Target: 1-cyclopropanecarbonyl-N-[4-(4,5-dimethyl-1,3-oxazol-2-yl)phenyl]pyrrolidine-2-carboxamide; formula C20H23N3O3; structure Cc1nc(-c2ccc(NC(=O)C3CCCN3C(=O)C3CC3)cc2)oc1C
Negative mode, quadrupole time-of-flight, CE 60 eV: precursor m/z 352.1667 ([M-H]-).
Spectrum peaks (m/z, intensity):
tall [above 30% of base peak]: [117.0451, 118.0662, 187.0879]
medium [5-30%]: [146.0617, 214.0970]
short [below 5%]: [104.0496, 185.0715]
